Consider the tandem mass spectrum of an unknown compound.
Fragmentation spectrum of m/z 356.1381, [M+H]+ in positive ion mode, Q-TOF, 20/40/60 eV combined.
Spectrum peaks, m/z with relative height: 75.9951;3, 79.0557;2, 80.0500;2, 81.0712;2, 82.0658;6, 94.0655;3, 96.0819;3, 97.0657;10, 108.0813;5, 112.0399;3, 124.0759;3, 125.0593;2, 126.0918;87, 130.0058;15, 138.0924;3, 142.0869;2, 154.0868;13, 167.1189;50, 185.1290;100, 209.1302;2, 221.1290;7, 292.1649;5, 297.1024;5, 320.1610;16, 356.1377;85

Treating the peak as [M+H]+ leaves a neutral of 356.1381 - 1.0073 = 355.1308 Da.
Taking C16H22ClN3O4 from the 72 candidates at 10 ppm (+2.6 ppm error, RDBE 7).
Fragment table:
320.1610 C16H22N3O4+, loss of hydrogen chloride (ClH)
185.1290 C9H17N2O2+, loss of C7H6ClNO2
167.1189 C9H15N2O+, loss of C7H8ClNO3
154.0868 C8H12NO2+, loss of C8H11ClN2O2
130.0058 C5H5ClNO+, loss of C11H18N2O3
126.0918 C7H12NO+, loss of C9H11ClN2O3
97.0657 C6H9O+, loss of C10H14ClN3O3
It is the C16H22ClN3O4 compound drawn as CNC(=O)C12CCOCC1CN(C(=O)CCc1c(C)noc1Cl)C2.
